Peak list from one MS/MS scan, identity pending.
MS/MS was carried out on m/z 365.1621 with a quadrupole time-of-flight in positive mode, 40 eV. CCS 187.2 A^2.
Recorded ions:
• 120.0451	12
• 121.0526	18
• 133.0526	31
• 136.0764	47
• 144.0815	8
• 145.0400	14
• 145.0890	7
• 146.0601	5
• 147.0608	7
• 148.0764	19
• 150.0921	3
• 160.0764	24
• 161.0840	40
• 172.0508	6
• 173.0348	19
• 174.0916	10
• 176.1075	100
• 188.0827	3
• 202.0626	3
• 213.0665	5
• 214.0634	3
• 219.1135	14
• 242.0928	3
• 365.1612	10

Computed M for [M+H]+: 365.1621 - 1.0073 = 364.1548
Candidates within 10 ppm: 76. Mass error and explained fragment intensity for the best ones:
C17H21FN4O4 +0.4 ppm, 100%
C18H25N2O4P -1.0 ppm, 95%
C19H25ClN2O3 -1.5 ppm, 94%
C20H20N4O3 +3.5 ppm, 98%
Rather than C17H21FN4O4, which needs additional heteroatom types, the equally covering C20H20N4O3 is selected (+3.5 ppm, RDBE 13).
Top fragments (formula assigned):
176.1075 C11H14NO+, loss of C9H7N3O2
173.0348 C9H5N2O2+, loss of C11H16N2O
160.0764 C10H10NO+, loss of C10H11N3O2
148.0764 C9H10NO+, loss of C11H11N3O2
136.0764 C8H10NO+, loss of C12H11N3O2
The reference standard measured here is N-[1-(2-methoxyphenyl)pyrrolidin-3-yl]-4-oxo-3,4-dihydrophthalazine-1-carboxamide, C20H20N4O3, COc1ccccc1N1CCC(NC(=O)c2n[nH]c(=O)c3ccccc23)C1.
